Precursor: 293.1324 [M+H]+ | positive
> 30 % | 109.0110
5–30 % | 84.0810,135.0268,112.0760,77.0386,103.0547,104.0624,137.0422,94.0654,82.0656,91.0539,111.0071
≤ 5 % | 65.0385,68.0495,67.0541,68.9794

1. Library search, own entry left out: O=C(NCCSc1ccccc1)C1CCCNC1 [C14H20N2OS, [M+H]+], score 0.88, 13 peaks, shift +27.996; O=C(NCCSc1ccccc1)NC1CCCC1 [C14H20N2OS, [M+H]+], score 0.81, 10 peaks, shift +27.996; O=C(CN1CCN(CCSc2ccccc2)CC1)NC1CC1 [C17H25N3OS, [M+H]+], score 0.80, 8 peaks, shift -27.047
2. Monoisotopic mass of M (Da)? 292.1245
3. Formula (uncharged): C15H20N2O2S
4. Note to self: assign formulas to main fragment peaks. 135.0268 C8H7S+, 109.0110 C6H5S+, 84.0810 C5H10N+
5. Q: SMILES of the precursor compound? CC(Sc1ccccc1)C(=O)N1CCC(C(N)=O)CC1
6. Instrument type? Bruker timsTOF Pro 2
7. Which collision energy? 60 eV
8. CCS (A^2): 163.7
